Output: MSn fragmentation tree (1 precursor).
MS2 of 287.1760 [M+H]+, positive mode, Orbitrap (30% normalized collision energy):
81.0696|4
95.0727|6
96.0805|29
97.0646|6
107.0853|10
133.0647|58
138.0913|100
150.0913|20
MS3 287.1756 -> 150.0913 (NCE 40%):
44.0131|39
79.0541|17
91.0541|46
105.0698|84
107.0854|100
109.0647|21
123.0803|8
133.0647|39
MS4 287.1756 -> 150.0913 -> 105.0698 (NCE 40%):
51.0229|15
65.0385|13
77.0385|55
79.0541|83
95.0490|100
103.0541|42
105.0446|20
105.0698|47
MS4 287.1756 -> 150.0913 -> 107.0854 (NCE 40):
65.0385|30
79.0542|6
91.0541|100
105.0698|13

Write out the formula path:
C17H23N2O2+ -(C8H11NO)-> C9H12NO+ -(CH3NO)-> C8H9+
C17H23N2O2+ -(C8H11NO)-> C9H12NO+ -(CHNO)-> C8H11+
1. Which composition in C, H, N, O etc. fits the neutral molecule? C17H22N2O2
2. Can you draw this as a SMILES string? CCC(NC(=O)c1ccc(C)cc1C)c1c(C)noc1C
